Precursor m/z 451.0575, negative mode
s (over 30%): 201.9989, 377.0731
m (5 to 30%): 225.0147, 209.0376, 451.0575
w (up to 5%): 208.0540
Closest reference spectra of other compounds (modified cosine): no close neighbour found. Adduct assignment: [M-H]-. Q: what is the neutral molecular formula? C18H20N4O4S3. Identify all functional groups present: ester; amide; thioether; thiophene; thiazole; pyrimidine. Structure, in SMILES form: CCOC(=O)Cc1csc(NC(=O)CSc2nc3sc(C)c(C)c3c(=O)n2C)n1. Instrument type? Orbitrap ID-X. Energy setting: NCE 20%.
